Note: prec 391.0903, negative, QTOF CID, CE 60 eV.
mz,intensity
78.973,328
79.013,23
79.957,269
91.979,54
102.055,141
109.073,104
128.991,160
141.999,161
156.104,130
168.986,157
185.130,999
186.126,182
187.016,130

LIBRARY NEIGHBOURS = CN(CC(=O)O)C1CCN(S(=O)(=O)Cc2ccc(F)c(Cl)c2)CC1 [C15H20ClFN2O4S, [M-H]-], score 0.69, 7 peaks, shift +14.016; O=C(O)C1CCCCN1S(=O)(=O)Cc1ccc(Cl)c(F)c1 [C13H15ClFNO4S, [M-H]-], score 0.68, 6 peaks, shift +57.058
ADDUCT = [M-H]-
CANDIDATE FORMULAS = C16H22ClFN2O4S (+0.7 ppm), C14H21N2O9P (-2.3 ppm), C17H23ClF2N2S2 (+4.2 ppm); 189 CHNOPSFCl formulas within 10 ppm
FORMULA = C16H22ClFN2O4S
GROUPS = carboxylic acid; tertiary amine; sulfonamide; benzene ring; piperidine; aryl fluoride; aryl chloride
SMILES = CCN(CC(=O)O)C1CCN(S(=O)(=O)Cc2ccc(F)c(Cl)c2)CC1
NAME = 2-({1-[(3-chloro-4-fluorophenyl)methanesulfonyl]piperidin-4-yl}(ethyl)amino)acetic acid
